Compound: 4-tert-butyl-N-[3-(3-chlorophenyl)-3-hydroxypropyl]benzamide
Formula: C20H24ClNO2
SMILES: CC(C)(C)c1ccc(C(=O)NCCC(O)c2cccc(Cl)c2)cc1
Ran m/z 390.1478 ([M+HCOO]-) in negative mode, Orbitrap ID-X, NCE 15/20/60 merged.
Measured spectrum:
Mass: 344.142 44.998 176.107 41.998 390.148
INTENSITY: 1.00 0.61 0.35 0.09 0.02
ion: [C20H23ClNO2-] - [C11H14NO-] [CNO-] -
